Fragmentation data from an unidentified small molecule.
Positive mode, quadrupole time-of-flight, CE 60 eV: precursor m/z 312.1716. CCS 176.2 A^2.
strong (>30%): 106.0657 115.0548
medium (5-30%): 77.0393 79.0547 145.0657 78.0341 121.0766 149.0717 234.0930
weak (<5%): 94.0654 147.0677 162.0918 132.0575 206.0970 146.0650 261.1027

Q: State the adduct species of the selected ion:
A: [M+H]+
Q: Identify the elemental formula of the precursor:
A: C18H22N3O2+
Q: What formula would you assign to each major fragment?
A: 145.0657 C10H9O+; 115.0548 C9H7+; 106.0657 C7H8N+; 79.0547 C6H7+; 77.0393 C6H5+
Q: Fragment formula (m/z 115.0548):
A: C9H7+
Q: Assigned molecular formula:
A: C18H21N3O2
Q: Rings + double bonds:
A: 10
Q: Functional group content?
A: amide; methoxy; primary amine; benzene ring; pyridine
Q: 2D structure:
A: COc1cccc2c1CCC2(N)C(=O)NCc1cccnc1C
